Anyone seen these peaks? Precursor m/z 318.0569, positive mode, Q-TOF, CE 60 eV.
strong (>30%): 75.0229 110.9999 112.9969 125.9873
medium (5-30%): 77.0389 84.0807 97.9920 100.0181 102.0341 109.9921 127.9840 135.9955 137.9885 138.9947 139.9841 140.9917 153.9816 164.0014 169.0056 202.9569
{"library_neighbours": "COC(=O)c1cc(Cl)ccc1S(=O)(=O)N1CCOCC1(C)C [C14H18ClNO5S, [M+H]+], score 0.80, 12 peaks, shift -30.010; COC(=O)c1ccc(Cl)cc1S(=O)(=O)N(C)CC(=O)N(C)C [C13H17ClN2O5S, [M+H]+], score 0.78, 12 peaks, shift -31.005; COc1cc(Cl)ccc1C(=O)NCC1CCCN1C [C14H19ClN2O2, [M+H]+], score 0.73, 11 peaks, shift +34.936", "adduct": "[M+H]+", "candidate_formulas": "C7H11F3N5O4P (-1.4 ppm), C8H11ClF3N5O3 (-2.0 ppm), C13H16ClNO4S (+2.4 ppm), C11H18ClF2NOS2 (+3.1 ppm); 70 CHNOPSFCl formulas within 10 ppm", "formula": "C13H16ClNO4S", "precursor_ion": "C13H17ClNO4S+", "smiles": "COC(=O)c1ccc(Cl)cc1S(=O)(=O)N1CCCCC1"}
